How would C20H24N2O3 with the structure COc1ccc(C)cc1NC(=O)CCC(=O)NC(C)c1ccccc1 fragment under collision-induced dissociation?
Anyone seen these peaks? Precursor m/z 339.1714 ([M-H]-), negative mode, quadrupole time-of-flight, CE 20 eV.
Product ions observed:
202.0876:100[C12H12NO2-] 136.0778:26[C8H10NO-] 121.0537:26[C7H7NO-]
Ion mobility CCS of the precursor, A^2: 184.4
